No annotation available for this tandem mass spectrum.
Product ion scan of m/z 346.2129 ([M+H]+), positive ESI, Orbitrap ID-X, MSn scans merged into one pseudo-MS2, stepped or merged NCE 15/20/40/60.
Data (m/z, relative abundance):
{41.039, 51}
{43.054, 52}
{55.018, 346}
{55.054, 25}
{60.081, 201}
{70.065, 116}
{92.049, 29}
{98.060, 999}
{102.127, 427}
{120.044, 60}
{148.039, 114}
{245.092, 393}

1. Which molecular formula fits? C19H27N3O3
2. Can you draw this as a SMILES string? CCCN(C(=O)c1ccccc1NC(=O)C1CCCC(=O)N1)C(C)C
